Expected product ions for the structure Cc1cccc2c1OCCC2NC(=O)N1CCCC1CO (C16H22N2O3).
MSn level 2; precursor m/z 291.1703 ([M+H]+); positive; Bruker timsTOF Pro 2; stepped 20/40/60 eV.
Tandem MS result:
high (30-100%)	102.0917	119.0858	145.0976	147.0809
mid (5-30%)	84.0811	91.0545	103.0545	117.0701	127.0871	132.0573	291.1708
low (0-5%)	77.0389	104.0619	115.0544	129.0705
Ion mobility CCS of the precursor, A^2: 173.7
